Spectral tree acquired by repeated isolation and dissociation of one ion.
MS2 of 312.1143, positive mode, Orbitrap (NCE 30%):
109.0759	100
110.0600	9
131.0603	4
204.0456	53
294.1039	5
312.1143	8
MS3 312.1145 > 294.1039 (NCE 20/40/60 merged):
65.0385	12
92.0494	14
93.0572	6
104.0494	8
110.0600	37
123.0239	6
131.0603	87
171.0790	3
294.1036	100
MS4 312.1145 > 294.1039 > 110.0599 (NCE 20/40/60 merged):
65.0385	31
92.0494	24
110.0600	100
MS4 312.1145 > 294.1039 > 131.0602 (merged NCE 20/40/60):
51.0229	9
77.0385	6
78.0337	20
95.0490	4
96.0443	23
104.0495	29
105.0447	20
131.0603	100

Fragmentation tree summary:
C17H15FN3O2+ -(H2O)-> C17H13FN3O+ -(C9H6FNO)-> C8H7N2+
adduct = [M+H]+
formula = C17H14FN3O2
smiles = O=C(Cc1cc(-c2ccccc2F)on1)NCc1ccccn1
